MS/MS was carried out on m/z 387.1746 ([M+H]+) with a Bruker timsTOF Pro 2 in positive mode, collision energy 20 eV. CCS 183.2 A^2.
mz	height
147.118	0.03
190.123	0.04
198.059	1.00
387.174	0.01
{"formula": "C21H26N2O3S", "fragments": "198.059 C9H12NO2S+; 190.123 C12H16NO+", "rdbe": "10", "smiles": "Cc1cc(C)ccc1CC(C)NC(=O)N1CCS(=O)(=O)c2ccccc2C1"}
